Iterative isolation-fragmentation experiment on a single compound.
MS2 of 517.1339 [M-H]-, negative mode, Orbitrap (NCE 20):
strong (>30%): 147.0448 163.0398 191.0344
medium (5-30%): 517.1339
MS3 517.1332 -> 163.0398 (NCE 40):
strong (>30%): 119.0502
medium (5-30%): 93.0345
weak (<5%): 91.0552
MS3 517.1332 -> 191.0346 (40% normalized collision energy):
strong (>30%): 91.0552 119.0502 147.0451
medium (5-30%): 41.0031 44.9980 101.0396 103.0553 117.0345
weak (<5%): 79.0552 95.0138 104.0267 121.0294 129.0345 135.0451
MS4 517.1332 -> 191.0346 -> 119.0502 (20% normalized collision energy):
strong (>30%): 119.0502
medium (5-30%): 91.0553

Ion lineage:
C25H25O12- -(C16H18O9)-> C9H7O3-
C25H25O12- -(C15H18O8)-> C10H7O4- -(C2O3)-> C8H7O-
1. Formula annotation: C25H26O12
2. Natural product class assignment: Terpenoids; Monoterpenoids; Iridoids monoterpenoids
3. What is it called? 10-O-Coumaroyl-10-O-deacetylasperuloside
4. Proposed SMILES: O=C(C=Cc1ccc(O)cc1)OCC1=CC2OC(=O)C3=COC(OC4OC(CO)C(O)C(O)C4O)C1C32
5. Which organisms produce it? Daphniphyllum himalense, Daphniphyllum himalaense, among others
